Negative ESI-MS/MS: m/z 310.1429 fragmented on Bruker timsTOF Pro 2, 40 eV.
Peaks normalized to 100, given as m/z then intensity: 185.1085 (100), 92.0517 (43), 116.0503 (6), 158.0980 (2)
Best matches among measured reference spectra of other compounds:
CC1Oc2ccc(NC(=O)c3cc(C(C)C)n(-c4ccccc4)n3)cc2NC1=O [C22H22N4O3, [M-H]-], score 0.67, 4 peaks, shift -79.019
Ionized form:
[M-H]-
Neutral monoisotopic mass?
311.1495
Provide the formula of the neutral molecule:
C15H17N7O
Ion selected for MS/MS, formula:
C15H16N7O-
Inferred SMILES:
N(Cc1nnn[nH]1)C(=O)c1cc(C(C)C)n(-c2ccccc2)n1
